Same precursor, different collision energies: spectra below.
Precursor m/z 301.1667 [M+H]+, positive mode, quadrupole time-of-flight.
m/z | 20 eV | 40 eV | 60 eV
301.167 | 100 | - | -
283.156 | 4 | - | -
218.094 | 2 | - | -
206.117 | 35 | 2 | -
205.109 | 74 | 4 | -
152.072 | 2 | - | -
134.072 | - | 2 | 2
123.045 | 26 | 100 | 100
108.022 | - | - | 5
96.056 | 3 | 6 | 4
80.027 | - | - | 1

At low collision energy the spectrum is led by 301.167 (C16H21N4O2+); at high energy, 123.045 (C7H7O2+) takes over.
Formula	C16H20N4O2
Smiles	CCc1ccc(C(=O)N2CCC(Nc3cccnn3)CC2)o1
